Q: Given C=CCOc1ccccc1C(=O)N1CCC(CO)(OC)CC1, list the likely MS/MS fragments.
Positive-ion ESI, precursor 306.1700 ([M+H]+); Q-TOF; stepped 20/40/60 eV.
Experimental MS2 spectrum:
dominant (above 30% of base peak) | 161.061 [C10H9O2+]
intermediate (5-30%) | 274.144 [C16H20NO3+]	133.030 [C8H5O2+]	306.170 [C17H24NO4+]	105.071 [C8H9+]	96.082 [C6H10N+]	133.066 [C9H9O+]	121.030 [C7H5O2+]	115.055 [C9H7+]	140.072 [C7H10NO2+]	77.040 [C6H5+]
minor (below 5%) | 91.055 [C7H7+]
Ion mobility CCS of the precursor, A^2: 170.9
